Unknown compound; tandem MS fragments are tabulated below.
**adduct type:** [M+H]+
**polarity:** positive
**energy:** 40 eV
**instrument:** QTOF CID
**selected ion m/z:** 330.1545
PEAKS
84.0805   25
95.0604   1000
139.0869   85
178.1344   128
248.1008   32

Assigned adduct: [M+H]+. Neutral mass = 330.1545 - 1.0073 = 329.1472 Da.
Formula: C14H18F3N5O, +2.7 ppm, RDBE 7 (one of 39 candidates at 10 ppm).
Formulas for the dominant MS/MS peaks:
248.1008 C10H13F3N3O+, loss of C4H6N2
178.1344 C10H16N3+, loss of C4H3F3N2O
139.0869 C7H11N2O+, loss of C7H8F3N3
95.0604 C5H7N2+, loss of C9H12F3N3O
Structural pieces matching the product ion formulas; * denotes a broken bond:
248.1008 *CN1CCCCC1c1nnc(CC(F)(F)F)o1
178.1344 *C1CCCCN1Cc1ccnn1C
95.0604 *Cc1ccnn1C
We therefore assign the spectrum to Cn1nccc1CN1CCCCC1c1nnc(CC(F)(F)F)o1, a compound of formula C14H18F3N5O.
